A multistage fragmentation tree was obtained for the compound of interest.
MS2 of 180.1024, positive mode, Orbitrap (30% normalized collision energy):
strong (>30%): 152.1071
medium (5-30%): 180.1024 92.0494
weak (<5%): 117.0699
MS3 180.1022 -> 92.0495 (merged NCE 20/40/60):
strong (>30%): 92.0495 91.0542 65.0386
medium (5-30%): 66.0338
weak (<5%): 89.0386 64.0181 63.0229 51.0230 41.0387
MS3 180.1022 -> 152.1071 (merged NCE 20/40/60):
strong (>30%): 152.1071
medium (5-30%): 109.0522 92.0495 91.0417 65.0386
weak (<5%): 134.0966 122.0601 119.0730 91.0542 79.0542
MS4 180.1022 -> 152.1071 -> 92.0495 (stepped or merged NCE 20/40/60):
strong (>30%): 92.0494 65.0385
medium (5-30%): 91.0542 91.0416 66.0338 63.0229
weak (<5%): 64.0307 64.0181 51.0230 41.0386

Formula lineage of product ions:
C10H14NO2+ -(C4H8O2)-> C6H6N+
C10H14NO2+ -(CO)-> C9H14NO+ -(C3H8O)-> C6H6N+
adduct: [M+H]+
formula: C10H13NO2
np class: Alkaloids > Nicotinic acid alkaloids > Pyridine alkaloids
smiles: CCCCc1ccc(C(=O)O)nc1
name: fusaric acid
main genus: Fusarium
